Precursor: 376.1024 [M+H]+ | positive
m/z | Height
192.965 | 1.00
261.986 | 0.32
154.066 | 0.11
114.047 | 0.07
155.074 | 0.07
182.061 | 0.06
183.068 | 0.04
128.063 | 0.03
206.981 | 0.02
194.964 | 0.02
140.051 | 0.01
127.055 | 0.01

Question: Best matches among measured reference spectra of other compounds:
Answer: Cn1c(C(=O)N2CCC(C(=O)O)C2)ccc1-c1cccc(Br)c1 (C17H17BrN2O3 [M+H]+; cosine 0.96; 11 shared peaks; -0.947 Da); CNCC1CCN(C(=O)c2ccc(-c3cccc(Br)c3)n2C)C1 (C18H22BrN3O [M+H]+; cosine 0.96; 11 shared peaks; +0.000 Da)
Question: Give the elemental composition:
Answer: C18H22BrN3O
Question: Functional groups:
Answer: amide; secondary amine; benzene ring; pyrrolidine; aryl bromide
Question: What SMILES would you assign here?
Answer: CNCC1CCN(C(=O)c2ccc(-c3ccccc3Br)n2C)C1
Question: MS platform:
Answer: Bruker timsTOF Pro 2
Question: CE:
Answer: 60 eV
Question: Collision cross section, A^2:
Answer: 182.7
